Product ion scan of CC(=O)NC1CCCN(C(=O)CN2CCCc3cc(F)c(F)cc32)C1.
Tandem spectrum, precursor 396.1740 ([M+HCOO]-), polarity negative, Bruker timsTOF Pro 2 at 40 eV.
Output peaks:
141.1027 100 C7H13N2O-
208.0569 39
208.0604 16
164.0358 3
350.1595 3
350.1686 3 C18H22F2N3O2-
CCS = 191.7
